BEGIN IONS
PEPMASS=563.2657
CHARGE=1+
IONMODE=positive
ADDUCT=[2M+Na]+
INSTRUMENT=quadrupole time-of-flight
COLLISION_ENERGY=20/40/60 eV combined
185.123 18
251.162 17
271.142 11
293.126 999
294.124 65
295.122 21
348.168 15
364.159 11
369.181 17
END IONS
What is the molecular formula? C16H18N2O2. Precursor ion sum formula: C32H36N4NaO4+. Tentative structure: CC1COCC(C)N1C(=O)c1nccc2ccccc12.
